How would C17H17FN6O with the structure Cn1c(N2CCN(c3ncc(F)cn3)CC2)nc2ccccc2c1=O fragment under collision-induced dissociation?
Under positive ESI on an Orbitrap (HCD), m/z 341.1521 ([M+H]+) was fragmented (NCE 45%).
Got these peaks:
DOMINANT, over 30%: 202.0973 [C11H12N3O+] 159.0551 [C9H7N2O+] | INTERMEDIATE, 5 to 30%: 166.0775 [C8H9FN3+] 140.0617 [C6H7FN3+] 341.1518 [C17H18FN6O+] | MINOR, up to 5%: 146.0599
